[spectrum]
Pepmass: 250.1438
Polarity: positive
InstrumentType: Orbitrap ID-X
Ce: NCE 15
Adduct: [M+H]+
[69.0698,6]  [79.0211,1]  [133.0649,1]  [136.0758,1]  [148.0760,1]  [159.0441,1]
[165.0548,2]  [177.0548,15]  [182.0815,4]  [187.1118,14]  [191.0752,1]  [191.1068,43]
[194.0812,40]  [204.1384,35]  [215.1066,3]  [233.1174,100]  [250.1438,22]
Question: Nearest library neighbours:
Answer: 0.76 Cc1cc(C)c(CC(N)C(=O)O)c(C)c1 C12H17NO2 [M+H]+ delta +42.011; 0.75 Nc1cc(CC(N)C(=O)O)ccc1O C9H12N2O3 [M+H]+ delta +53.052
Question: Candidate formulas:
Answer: C14H19NO3 (+0.1 ppm), C12H21F2NS (+1.0 ppm), C7H19N7OS (-2.6 ppm), C9H20ClN5O (+3.6 ppm); 6 CHNOPSFCl formulas within 5 ppm
Question: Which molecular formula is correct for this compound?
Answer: C14H19NO3
Question: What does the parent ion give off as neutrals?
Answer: H3N (ammonia) to 233.1174; C4H8 (butene) to 194.0812
Question: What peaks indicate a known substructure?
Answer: 69.0698 = prenyl cation
Question: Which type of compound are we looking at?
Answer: Amino acids, peptides, and analogues
Question: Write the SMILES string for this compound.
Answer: CC(C)=CCc1cc(CC(N)C(=O)O)ccc1O
Question: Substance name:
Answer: 3-dimethylallyl-l-tyrosine
